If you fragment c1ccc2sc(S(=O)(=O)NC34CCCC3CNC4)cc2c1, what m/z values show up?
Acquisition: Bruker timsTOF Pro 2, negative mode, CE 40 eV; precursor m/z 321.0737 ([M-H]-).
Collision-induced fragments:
(133.0109 : 100)|(147.0143 : 55)|(149.0056 : 2)|(211.9839 : 10)|(321.0743 : 38)
Collision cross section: 173.2
